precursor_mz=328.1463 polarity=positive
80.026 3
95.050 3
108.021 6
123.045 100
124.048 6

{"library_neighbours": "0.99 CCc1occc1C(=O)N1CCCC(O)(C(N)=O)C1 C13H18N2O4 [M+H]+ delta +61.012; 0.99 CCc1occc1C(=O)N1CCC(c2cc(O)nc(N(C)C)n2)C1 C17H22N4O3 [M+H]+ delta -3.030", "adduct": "[M+H]+", "neutral_mass": "327.1383", "formula": "C18H18FN3O2", "groups": "amide; aniline nitrogen; nitrile; benzene ring; piperazine; furan; aryl fluoride", "smiles": "c1cc(C(=O)N2CCN(c3cccc(F)c3C#N)CC2)c(CC)o1", "instrument": "Bruker timsTOF Pro 2", "collision_energy": "stepped 20/40/60 eV", "ccs": "176.4"}
